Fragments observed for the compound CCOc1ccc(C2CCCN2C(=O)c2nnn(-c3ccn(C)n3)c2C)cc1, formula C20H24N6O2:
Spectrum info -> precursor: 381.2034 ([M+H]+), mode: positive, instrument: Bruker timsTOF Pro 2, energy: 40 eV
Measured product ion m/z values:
strong (>30%): 107.0497 [C7H7O+] 121.0403 122.0720 147.0811 [C10H11O+] 162.0671 [C8H8N3O+] 164.0825 [C8H10N3O+]
medium (5-30%): 93.0453 107.0612 109.0766 134.0719 136.0876 241.1218
CCS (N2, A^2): 197.3
